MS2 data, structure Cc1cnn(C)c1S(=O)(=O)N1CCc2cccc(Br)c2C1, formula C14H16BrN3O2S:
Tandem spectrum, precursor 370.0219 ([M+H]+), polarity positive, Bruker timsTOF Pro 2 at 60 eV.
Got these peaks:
w, below 5% | 77.040	78.046	129.058	161.038	188.050	207.976
m, 5-30% | 81.045	95.061	96.068	97.076	103.055	104.063	182.981	209.992
s, above 30% of base peak | 130.066
